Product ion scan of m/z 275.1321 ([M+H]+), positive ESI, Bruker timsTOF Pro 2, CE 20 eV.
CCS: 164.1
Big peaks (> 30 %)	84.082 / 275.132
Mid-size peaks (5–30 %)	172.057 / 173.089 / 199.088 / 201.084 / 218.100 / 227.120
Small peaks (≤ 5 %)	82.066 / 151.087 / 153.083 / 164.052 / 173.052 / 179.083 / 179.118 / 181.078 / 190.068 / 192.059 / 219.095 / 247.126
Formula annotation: C11H16F2N4O2. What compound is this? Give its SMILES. CCOC(=O)c1nnn(C2CCNCC2)c1C(F)F.
